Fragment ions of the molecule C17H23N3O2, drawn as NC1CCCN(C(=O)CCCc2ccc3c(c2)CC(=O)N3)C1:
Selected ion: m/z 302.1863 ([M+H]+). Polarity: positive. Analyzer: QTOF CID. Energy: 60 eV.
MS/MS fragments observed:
      m/z       int Annotation
  84.0810      0.89   C5H10N+
  91.0546      0.18     C7H7+
 105.0698      0.06     C8H9+
 115.0545      0.10     C9H7+
 117.0580      0.15    C8H7N+
 118.0653      0.61    C8H8N+
 127.0553      0.06    C10H7+
 128.0620      0.13    C10H8+
 129.0706      0.20    C10H9+
 130.0654      0.07    C9H8N+
 131.0730      0.11    C9H9N+
 132.0816      0.39   C9H10N+
 146.0606      1.00   C9H8NO+
 146.0968      0.09  C10H12N+
 156.0815      0.26  C11H10N+
 160.0761      0.23 C10H10NO+
